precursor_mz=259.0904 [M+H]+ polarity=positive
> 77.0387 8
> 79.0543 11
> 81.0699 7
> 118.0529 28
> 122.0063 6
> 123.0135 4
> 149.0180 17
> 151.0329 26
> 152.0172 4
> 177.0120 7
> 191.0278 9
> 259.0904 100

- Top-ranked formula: C14H14N2OS
- What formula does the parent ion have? C14H15N2OS+
- functional_groups: amide; benzene ring; alkyne
- Report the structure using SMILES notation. C#CCCCCC(=O)Nc1ccc2sncc2c1
- Instrument: Bruker timsTOF Pro 2
- Which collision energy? stepped 20/40/60 eV
- CCS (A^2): 166.3
